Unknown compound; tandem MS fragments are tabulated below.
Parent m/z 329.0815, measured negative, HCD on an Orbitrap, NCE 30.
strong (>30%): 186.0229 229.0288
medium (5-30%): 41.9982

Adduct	[M-H]-
Formula	C13H18N2O6S
Smiles	c1(OC)ccc(S(=O)(=O)NC(C)(C)CC(=O)O)cc1C(N)=O
